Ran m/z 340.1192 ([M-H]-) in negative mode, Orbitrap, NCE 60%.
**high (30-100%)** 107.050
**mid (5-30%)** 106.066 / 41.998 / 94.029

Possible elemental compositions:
C15H15F4N5 (+0.3 ppm), C19H19NO5 (+0.5 ppm), C12H19N7O3S (-1.6 ppm), C13H28NO3PS2 (+4.8 ppm); 29 CHNOPSFCl formulas within 5 ppm
Deduce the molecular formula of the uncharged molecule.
C19H19NO5
Characteristic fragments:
41.998 = cyanate
Putative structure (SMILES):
Cc1ccccc1OCC(=O)NCC(O)(c1ccoc1)c1ccco1
